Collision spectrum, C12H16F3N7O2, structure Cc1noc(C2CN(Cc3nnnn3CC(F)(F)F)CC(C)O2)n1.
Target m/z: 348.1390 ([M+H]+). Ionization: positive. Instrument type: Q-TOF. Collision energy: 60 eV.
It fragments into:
strong [> 30 %] at m/z 112.077 [C6H10NO+].
medium [5–30 %] at m/z 69.045 [C3H5N2+]	83.024 [C3H3N2O+]	84.081 [C5H10N+]	111.056	196.109 [C9H14N3O2+].
weak [≤ 5 %] at m/z 82.065 [C5H8N+]	84.045 [C4H6NO+].
